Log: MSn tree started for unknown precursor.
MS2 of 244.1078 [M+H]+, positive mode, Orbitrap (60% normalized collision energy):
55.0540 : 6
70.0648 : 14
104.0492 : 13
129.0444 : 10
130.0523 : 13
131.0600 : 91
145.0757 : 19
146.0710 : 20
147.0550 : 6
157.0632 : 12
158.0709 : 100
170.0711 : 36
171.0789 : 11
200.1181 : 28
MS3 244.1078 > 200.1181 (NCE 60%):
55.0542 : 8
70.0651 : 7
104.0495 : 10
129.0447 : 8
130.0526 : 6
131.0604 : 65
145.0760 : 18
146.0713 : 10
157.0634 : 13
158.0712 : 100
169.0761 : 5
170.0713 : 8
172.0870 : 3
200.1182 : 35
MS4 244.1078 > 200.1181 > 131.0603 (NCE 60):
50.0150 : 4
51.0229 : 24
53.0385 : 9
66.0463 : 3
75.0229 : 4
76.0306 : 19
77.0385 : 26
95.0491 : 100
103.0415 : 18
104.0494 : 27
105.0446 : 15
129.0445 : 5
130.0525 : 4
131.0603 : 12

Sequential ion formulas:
C13H14N3O2+ -(CO2)-> C12H14N3+ -(C4H7N)-> C8H7N2+
{"formula": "C13H13N3O2", "smiles": "O=C(O)C1CCCN1c1ncnc2ccccc12"}
